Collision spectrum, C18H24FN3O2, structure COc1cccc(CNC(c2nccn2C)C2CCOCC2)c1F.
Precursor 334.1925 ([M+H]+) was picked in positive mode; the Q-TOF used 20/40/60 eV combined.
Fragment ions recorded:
#mz	Rel. Int.
83.061	18
95.061	8
139.056	19
147.093	10
149.108	53
161.108	12
179.119	100
252.140	18
